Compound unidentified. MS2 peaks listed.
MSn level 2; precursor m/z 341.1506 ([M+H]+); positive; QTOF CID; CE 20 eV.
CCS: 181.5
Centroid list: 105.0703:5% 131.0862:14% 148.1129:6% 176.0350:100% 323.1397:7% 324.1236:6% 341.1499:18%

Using [M+H]+, the arithmetic 341.1506 - 1.0073 gives 340.1433 Da for M.
10 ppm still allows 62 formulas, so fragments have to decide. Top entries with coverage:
C16H21FN2O5 -0.4 ppm, 100%
C12H20N8O2S +1.0 ppm, 100%
C19H20N2O4 +3.0 ppm, 100%
Equal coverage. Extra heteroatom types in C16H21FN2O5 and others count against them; C19H20N2O4 stands (+3.0 ppm, RDBE 11).
Fragment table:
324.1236 C19H18NO4+, loss of ammonia (H3N)
323.1397 C19H19N2O3+, loss of water (H2O)
176.0350 C9H6NO3+, loss of C10H15NO
148.1129 C10H14N+, loss of C9H7NO4
131.0862 C10H11+, loss of C9H10N2O4
Substructures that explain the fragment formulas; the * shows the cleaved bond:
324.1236 *C(=O)COc1cc(C(=O)NC(CO)Cc2ccccc2C)ccc1*
323.1397 *CC(Cc1ccccc1C)NC(=O)c1ccc2c(c1)OCC(=O)N2
176.0350 *C(=O)c1ccc2c(c1)OCC(=O)N2
148.1129 *CC(Cc1ccccc1C)N*
Candidate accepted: Cc1ccccc1CC(CO)NC(=O)c1ccc2c(c1)OCC(=O)N2, C19H20N2O4.
